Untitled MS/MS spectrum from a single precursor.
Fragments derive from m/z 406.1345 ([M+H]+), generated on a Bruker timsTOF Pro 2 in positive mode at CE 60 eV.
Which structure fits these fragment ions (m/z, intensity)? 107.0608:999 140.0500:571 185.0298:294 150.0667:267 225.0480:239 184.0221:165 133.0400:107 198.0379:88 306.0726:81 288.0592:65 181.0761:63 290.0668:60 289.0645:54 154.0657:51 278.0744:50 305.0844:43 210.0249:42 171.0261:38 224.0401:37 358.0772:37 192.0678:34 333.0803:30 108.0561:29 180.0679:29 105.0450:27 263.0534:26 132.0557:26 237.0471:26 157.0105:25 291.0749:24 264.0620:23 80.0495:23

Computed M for [M+H]+: 406.1345 - 1.0073 = 405.1272
At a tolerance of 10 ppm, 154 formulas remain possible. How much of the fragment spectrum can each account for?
C16H14F3N9O -0.3 ppm, 98%
C18H20FN5O3S +0.3 ppm, 94%
C19H24N3O3PS -0.9 ppm, 96%
C21H19N5O2S +3.2 ppm, 99%
Fragment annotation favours C21H19N5O2S, with a +3.2 ppm error and RDBE of 15.
Breaking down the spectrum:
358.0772 C19H12N5OS+, loss of C2H8O
278.0744 C16H12N3S+, loss of C5H8N2O2
225.0480 C13H9N2S+, loss of C8H11N3O2
224.0401 C13H8N2S+, loss of C8H12N3O2
210.0249 C12H6N2S+, loss of C9H14N3O2
150.0667 C7H8N3O+, loss of C14H12N2OS
133.0400 C7H5N2O+, loss of C14H15N3OS
107.0608 C6H7N2+, loss of C15H13N3O2S
Fragment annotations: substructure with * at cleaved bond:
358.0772 *c1nc(N2Cc3nc(C)nc(O)c3C2)c2c(-c3ccccc3)csc2n1
225.0480 *Cc1nc(*)c2c(-c3ccccc3)csc2n1
224.0401 *Cc1nc(*)c2c(-c3ccccc3)csc2n1
210.0249 *c1nc(*)c2c(-c3ccccc3)csc2n1
Confirmed: COCc1nc(N2Cc3nc(C)nc(O)c3C2)c2c(-c3ccccc3)csc2n1 (C21H19N5O2S).
Similar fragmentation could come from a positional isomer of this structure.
